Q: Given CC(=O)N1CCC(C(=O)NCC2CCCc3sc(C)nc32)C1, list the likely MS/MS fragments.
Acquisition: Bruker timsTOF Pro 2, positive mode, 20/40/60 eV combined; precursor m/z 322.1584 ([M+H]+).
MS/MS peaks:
70.065 ... 7 [C4H8N+] | 81.070 ... 4 | 91.055 ... 15 | 97.011 ... 9 [C5H5S+] | 98.060 ... 18 [C5H8NO+] | 125.043 ... 20 [C7H9S+] | 154.069 ... 4 [C8H12NS+] | 166.069 ... 73 [C9H12NS+] | 183.096 ... 8 [C9H15N2S+] | 195.096 ... 4 [C10H15N2S+] | 280.148 ... 7 [C14H22N3OS+] | 322.159 ... 100 [C16H24N3O2S+]
